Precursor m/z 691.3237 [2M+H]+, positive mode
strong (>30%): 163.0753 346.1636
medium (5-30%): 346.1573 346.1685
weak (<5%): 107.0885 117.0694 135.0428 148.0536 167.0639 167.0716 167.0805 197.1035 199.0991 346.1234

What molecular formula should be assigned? C19H23NO5. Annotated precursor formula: C38H47N2O10+. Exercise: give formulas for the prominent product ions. 346.1636 C19H24NO5+, 167.0716 C9H11O3+, 163.0753 C10H11O2+. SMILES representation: O=C(O)C12CCC(C(=O)NCc3ccc4c(c3)OCCCO4)(CC1)C2. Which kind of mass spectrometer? Bruker timsTOF Pro 2. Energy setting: 20/40/60 eV combined. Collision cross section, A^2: 267.9.
